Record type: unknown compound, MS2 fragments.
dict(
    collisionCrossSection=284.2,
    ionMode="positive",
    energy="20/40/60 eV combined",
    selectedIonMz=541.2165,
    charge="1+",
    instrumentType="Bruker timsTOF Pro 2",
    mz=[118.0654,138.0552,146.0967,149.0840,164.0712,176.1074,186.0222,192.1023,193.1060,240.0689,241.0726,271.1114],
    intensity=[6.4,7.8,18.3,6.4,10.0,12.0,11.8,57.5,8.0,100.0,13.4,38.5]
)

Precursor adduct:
[2M+H]+
Precursor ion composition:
C24H37N4O6S2+
Formula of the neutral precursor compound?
C12H18N2O3S
Substructure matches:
methoxy, aniline nitrogen, sulfonamide, benzene ring
Give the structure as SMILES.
CNS(=O)(=O)c1ccc(NC2CCC2)cc1OC
